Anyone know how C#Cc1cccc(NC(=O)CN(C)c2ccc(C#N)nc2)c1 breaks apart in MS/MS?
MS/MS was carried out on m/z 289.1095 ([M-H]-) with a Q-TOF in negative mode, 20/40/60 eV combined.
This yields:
strong (>30%): 103.0310 289.1099 157.0289
medium (5-30%): 116.0508 172.0516 146.0726 131.0492
